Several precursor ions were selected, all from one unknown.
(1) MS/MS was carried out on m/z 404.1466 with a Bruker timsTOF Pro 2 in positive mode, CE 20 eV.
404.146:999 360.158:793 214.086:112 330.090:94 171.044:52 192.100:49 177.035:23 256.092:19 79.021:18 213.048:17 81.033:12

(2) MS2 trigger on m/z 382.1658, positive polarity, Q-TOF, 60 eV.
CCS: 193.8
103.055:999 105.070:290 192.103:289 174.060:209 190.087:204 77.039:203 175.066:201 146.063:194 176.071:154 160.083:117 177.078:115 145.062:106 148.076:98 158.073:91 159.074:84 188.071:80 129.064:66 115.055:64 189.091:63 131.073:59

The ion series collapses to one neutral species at 381.1574 from 404.1466 as [M+Na]+, 381.1585 from 382.1658 as [M+H]+.
{"formula": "C22H23NO5", "fragments": "from the [M+H]+ precursor, 192.103 C11H14NO2+; 190.087 C11H12NO2+; 105.070 C8H9+; 103.055 C8H7+; 77.039 C6H5+", "smiles": "c1ccc2c(c1)C(C(=O)N1CCc3cc(OC)c(OC)cc3C1CC(=O)O)C2", "name": "2-(2-{bicyclo[4.2.0]octa-1,3,5-triene-7-carbonyl}-6,7-dimethoxy-1,2,3,4-tetrahydroisoquinolin-1-yl)acetic acid"}
